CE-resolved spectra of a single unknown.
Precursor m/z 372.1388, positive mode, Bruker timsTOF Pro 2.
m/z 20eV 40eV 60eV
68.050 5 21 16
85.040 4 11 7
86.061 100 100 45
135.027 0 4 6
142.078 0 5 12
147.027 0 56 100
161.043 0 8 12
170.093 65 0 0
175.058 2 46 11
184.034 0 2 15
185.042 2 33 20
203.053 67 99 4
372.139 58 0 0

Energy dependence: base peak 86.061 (C4H8NO+) at low CE -> 147.027 (C9H7S+) at high CE.
Ion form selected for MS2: [M+H]+
Main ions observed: 203.053 C12H11OS+, 185.042 C12H9S+, 184.034 C12H8S+, 175.058 C11H11S+, 170.093 C7H12N3O2+, 161.043 C10H9S+, 147.027 C9H7S+, 86.061 C4H8NO+
Top-ranked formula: C19H21N3O3S
What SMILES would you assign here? Cc1nnc(C2CC(O)CN2C(=O)CCCc2csc3ccccc23)o1
Which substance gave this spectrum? 4-(1-benzothiophen-3-yl)-1-[(2R,4R)-4-hydroxy-2-(5-methyl-1,3,4-oxadiazol-2-yl)pyrrolidin-1-yl]butan-1-one
